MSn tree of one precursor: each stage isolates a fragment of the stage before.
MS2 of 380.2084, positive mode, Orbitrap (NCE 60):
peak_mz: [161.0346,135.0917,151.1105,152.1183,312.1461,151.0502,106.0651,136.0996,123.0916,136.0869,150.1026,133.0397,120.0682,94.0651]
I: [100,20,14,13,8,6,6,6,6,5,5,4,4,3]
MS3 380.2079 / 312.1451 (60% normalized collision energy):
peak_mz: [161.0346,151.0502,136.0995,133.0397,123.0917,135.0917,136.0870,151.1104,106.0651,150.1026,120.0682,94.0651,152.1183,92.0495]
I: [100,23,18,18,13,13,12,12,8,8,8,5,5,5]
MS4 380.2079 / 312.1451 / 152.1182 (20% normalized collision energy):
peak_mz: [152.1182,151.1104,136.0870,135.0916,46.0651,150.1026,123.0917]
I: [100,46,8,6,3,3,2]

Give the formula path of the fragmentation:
C21H26N5O2+, minus C5H8 gives C16H18N5O2+, minus C8H4N2O2 gives C8H14N3+
Question: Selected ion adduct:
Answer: [M+H]+
Question: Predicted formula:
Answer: C21H25N5O2
Question: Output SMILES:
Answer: C1CCCC1n1c(=O)[nH]c2cc(C(=O)NCc3ccnc(N(C)C)c3)ccc21
